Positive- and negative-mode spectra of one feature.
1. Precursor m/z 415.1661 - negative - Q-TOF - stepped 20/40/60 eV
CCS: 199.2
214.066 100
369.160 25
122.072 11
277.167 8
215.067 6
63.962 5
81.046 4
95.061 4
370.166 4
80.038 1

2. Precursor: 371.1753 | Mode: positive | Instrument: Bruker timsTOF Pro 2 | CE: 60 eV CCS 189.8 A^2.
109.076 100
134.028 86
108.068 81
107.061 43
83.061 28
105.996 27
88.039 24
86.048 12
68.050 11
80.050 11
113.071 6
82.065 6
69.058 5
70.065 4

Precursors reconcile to 370.1679 from 415.1661 as [M+HCOO]-; 370.1680 from 371.1753 as [M+H]+.
Q: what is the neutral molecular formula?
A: C16H26N4O4S
Q: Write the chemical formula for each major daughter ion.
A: from the [M+H]+ precursor, 134.028 C4H8NO2S+, 109.076 C6H9N2+, 108.068 C6H8N2+, 107.061 C6H7N2+, 83.061 C4H7N2+
Q: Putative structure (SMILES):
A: Cn1cc(C2CS(=O)(=O)CCN2C(=O)NCCOC2CCCC2)cn1
